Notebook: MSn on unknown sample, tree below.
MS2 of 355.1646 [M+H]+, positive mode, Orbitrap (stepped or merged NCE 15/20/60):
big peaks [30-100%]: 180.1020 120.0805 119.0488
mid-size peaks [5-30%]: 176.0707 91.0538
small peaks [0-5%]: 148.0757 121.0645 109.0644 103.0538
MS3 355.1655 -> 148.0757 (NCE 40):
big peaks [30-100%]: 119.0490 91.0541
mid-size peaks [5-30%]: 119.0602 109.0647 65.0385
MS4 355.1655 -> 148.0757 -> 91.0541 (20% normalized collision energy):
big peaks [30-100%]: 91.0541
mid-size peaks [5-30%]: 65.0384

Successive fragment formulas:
C20H23N2O4+ -(C11H13NO3)-> C9H10NO+ -(C2H3NO)-> C7H7+
{"formula": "C20H22N2O4", "smiles": "COC(=O)C(Cc1ccccc1)NC(=O)CNC(=O)c1ccc(C)cc1"}
